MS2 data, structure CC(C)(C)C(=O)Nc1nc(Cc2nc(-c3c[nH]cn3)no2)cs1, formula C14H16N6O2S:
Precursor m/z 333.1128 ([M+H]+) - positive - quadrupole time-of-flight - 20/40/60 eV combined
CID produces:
# m/e	Relative intensity
109.051	100
333.113	70
225.070	35
197.074	23
113.017	21
249.055	9
82.040	7
290.106	6
259.039	4
141.012	4
CCS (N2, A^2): 177.8
